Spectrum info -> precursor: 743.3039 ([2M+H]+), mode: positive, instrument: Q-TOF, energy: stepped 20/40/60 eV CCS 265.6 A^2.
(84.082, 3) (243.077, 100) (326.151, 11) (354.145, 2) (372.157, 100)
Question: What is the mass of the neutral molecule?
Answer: 371.1481
Question: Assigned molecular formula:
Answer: C19H21N3O5
Question: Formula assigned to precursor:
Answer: C38H43N6O10+
Question: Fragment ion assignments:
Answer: 372.157 C19H22N3O5+, 326.151 C18H20N3O3+, 243.077 C13H11N2O3+
Question: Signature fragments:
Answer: 84.082 = tetrahydropyridinium (piperidine type)
Question: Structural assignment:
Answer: OC(=O)C1CCCCN1C(=O)c1cccc(NC(=O)c2oc(C)nc2C)c1
